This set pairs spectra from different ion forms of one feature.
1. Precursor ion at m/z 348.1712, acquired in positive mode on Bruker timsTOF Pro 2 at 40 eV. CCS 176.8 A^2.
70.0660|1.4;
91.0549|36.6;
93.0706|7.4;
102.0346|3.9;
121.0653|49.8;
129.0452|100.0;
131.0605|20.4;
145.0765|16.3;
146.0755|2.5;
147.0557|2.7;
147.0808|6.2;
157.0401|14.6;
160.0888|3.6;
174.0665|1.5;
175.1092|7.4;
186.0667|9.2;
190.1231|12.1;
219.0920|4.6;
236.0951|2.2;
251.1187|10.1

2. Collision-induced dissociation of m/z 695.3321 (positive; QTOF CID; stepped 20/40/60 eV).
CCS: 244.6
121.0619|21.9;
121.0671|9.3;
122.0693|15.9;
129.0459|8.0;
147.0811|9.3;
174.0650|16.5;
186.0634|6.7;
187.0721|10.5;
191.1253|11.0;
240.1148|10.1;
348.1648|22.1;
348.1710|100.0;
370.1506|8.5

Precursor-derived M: 347.1639 from 348.1712 as [M+H]+; 347.1624 from 695.3321 as [2M+H]+.
Formula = C21H21N3O2
Fragments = from the [M+H]+ precursor, 157.0401 C9H5N2O+; 131.0605 C8H7N2+; 129.0452 C8H5N2+; 121.0653 C8H9O+; 91.0549 C7H7+
Smiles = c1cccc2ncc(C(=O)N3CCCC3Cc3ccccc3OC)nc12
